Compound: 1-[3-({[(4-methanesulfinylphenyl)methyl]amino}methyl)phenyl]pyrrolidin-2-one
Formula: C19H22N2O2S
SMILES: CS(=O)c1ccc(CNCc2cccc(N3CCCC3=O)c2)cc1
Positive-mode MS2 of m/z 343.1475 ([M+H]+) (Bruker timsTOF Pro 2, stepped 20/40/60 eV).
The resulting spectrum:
# S (above 30% of base peak)
174.0921
# M (5-30%)
343.1481, 326.1211, 146.0970, 130.0662, 118.0656, 107.0497, 91.0546
CCS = 171.9
